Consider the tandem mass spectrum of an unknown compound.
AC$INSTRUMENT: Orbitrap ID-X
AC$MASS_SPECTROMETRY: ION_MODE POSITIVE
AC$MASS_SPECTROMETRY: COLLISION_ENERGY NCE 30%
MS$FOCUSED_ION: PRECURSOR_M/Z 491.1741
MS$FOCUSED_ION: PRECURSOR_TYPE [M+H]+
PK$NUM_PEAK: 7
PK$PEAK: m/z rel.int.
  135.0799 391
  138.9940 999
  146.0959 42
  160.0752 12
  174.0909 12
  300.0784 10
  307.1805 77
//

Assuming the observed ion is [M+H]+, M is 491.1741 - 1.0073 = 490.1668 Da.
Mass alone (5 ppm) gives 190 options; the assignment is C28H27ClN2O4, error +1.8 ppm, RDBE 16.
How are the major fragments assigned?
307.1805 C20H23N2O+, loss of C8H5ClO3
146.0959 C10H12N+, loss of C18H16ClNO4
138.9940 C7H4ClO+, loss of C21H24N2O3
135.0799 C9H11O+, loss of C19H17ClN2O3
The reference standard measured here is 4-chloro-N-[1-(4-ethylphenyl)-2,5-dioxopyrrolidin-3-yl]-N-[2-(4-methoxyphenyl)ethyl]benzamide, C28H27ClN2O4, O=C1C(N(CCc2ccc(OC)cc2)C(=O)c2ccc(Cl)cc2)CC(=O)N1c1ccc(CC)cc1.
